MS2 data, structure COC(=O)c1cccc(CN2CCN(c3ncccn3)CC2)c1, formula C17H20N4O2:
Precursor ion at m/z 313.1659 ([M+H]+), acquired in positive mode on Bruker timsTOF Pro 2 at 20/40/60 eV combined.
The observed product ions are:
m/z | Relative intensity | label
313.1669 | 957 | C17H21N4O2+
192.1023 | 62 | C11H14NO2+
163.0983 | 166 | C8H11N4+
150.1030 | 57 | C8H12N3+
149.0602 | 1000 | C9H9O2+
148.0873 | 77 | C8H10N3+
122.0717 | 732 | C6H8N3+
119.0496 | 493 | C8H7O+
106.0414 | 39 | C5H4N3+
96.0563 | 117 | C4H6N3+
91.0548 | 470 | C7H7+
90.0468 | 41 | C7H6+
CCS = 180.5
